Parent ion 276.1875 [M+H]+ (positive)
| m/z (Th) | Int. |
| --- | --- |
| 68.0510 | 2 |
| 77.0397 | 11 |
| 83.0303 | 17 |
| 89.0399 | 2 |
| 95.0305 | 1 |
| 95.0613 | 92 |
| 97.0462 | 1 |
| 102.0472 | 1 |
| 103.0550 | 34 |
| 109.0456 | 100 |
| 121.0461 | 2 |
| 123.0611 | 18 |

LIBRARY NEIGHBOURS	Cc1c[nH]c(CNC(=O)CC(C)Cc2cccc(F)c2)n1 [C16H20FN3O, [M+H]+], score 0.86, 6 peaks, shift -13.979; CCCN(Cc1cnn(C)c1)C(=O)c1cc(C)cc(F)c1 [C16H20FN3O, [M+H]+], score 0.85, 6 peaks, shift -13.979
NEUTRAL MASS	275.1798
CANDIDATE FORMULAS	C16H22FN3 (+1.6 ppm), C8H21N9O2 (-5.8 ppm), C11H25N5OS (+8.1 ppm); 6 CHNOPSFCl formulas within 10 ppm
FORMULA	C16H22FN3
SMILES	Cc1n[nH]cc1CNC(c1ccc(F)cc1)C(C)(C)C
NAME	[1-(4-fluorophenyl)-2,2-dimethylpropyl][(3-methyl-1H-pyrazol-4-yl)methyl]amine
INSTRUMENT	Bruker timsTOF Pro 2
COLLISION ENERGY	60 eV
CCS	167.8
